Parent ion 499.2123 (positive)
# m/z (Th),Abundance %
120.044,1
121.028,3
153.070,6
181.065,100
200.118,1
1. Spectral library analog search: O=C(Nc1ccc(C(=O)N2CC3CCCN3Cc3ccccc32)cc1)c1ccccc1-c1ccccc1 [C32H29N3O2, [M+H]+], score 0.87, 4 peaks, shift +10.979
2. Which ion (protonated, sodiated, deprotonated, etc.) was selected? [M+H]+
3. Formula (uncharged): C32H26N4O2
4. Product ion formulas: 181.065 C13H9O+; 153.070 C12H9+
5. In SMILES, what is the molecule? C1Cc2[nH]c(C)nc2-c2ccccc2N1C(=O)c1ccc(NC(=O)c2ccccc2-c2ccccc2)cc1
6. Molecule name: Conivaptan
7. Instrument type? Orbitrap ID-X
8. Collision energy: 60% (normalized)
